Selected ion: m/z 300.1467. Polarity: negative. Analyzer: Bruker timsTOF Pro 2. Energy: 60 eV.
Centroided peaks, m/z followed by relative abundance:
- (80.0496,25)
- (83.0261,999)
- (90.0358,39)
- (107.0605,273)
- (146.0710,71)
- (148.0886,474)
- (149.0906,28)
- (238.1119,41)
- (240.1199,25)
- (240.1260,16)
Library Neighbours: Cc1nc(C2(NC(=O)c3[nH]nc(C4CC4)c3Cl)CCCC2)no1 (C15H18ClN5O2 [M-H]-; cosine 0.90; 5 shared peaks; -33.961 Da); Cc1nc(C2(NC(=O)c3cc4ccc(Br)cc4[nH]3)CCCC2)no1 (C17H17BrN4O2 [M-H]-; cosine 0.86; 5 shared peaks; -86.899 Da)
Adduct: [M-H]-
Formula: C15H19N5O2
Groups: amide, pyrazole
Smiles: Cc1nc(C2(NC(=O)c3cc(C4CC4)[nH]n3)CCCC2)no1
Name: 5-cyclopropyl-N-[1-(5-methyl-1,2,4-oxadiazol-3-yl)cyclopentyl]-1H-pyrazole-3-carboxamide
